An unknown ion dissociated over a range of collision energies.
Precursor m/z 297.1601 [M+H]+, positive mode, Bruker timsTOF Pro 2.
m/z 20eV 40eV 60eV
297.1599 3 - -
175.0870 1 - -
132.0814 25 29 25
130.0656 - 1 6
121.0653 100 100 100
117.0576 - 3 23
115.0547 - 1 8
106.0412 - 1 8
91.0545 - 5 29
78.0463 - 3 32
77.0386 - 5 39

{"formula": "C18H20N2O2", "smiles": "COc1ccc(CNC(=O)CN2CCc3ccccc32)cc1"}
